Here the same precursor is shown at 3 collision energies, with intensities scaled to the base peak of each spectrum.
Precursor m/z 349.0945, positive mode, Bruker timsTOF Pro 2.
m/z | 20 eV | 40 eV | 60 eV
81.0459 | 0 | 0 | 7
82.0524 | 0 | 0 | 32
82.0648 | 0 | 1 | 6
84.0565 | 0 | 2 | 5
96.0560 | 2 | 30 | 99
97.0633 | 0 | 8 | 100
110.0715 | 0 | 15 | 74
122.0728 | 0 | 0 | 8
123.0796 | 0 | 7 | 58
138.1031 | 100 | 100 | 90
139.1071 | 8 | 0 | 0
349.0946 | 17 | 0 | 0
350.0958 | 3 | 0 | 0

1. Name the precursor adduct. [M+H]+
2. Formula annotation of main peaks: 138.1031 C7H12N3+, 96.0560 C4H6N3+
3. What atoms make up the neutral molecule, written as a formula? C13H15F3N4O2S
4. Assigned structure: c1(F)cc(S(=O)(=O)NC(c2nnc(C)[nH]2)C(C)C)cc(F)c1F
